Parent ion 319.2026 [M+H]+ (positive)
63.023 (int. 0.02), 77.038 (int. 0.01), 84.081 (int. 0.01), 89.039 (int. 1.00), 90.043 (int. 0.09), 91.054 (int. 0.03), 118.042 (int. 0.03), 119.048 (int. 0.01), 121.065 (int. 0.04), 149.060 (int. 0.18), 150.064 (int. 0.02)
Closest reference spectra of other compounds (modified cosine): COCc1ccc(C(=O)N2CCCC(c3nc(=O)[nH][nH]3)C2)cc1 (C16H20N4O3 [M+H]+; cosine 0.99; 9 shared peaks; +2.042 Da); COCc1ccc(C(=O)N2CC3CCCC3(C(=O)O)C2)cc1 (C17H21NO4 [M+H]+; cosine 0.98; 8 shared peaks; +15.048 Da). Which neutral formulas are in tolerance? C11H26N8OS (+0.9 ppm), C18H26N2O3 (+3.1 ppm), C16H28F2N2S (+3.8 ppm), C15H27F5O (-9.1 ppm); 18 CHNOPSFCl formulas within 10 ppm. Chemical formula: C18H26N2O3. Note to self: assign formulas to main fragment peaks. 149.060 C9H9O2+, 121.065 C8H9O+, 89.039 C7H5+. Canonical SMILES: COCc1ccc(C(=O)NC2CCN(C(=O)C(C)C)CC2)cc1. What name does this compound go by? 4-(methoxymethyl)-N-[1-(2-methylpropanoyl)piperidin-4-yl]benzamide. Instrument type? Bruker timsTOF Pro 2. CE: 60 eV. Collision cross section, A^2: 183.7.
